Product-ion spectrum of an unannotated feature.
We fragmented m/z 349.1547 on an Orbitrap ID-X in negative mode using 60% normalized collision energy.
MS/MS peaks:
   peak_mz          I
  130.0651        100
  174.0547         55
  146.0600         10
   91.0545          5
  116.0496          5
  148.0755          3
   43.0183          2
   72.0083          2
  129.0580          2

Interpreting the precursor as [M-H]- gives M = 349.1547 + 1.0073, i.e. 350.1620 Da.
Only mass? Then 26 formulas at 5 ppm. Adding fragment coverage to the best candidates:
C15H23N6O2P -0.1 ppm, 99%
C16H23ClN6O -0.6 ppm, 98%
C14H19FN8O2 +1.4 ppm, 99%
C21H22N2O3 -3.0 ppm, 99%
C12H24FN6O3P -3.4 ppm, 99%
Tied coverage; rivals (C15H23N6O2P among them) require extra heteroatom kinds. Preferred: C21H22N2O3, -3.0 ppm, RDBE 12.
Going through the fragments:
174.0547 C10H8NO2-, loss of C11H13NO
146.0600 C9H8NO-, loss of C12H13NO2
130.0651 C9H8N-, loss of C12H13NO3
116.0496 C8H6N-, loss of C13H15NO3
91.0545 C7H7-, loss of C14H14N2O3
Q: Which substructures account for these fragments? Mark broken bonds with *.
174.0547 *C(=O)C(*)NC(=O)c1ccc(C)cc1
146.0600 *C(*)NC(=O)c1ccc(C)cc1
130.0651 *Cc1c[nH]c2ccccc12
116.0496 *c1c[nH]c2ccccc12
Formula C21H22N2O3 - structure CCOC(=O)C(Cc1c[nH]c2ccccc12)NC(=O)c1ccc(C)cc1.
Which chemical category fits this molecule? Benzene and substituted derivatives / Benzoic acids and derivatives
